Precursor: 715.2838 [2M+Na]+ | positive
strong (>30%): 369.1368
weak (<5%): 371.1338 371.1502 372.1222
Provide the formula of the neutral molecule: C17H22N4O2S. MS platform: Bruker timsTOF Pro 2. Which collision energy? 40 eV. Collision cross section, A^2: 254.1.
